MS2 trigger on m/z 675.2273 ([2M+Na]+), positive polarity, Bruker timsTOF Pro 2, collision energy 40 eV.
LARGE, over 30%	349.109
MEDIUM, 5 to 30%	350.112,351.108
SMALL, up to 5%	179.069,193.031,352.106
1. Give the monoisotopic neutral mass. 326.1188
2. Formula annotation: C16H22O5S
3. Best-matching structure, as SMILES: Cc1ccc(S(=O)(=O)C2(C(=O)OCCO)CCCC2)cc1C
